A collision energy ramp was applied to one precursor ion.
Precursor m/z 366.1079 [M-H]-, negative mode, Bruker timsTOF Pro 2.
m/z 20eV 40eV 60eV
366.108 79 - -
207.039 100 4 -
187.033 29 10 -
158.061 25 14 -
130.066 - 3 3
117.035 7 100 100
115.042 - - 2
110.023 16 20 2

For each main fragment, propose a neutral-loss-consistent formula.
207.039 C7H6F3N2O2-, 158.061 C10H8NO-, 110.023 C3H3F3N-
So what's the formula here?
C17H16F3N3O3
State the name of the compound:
4-methyl-N-[2-oxo-1-(2,2,2-trifluoroethyl)pyrrolidin-3-yl]-2-phenyl-1,3-oxazole-5-carboxamide
Molecular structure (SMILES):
o1c(-c2ccccc2)nc(C)c1C(=O)NC1CCN(CC(F)(F)F)C1=O
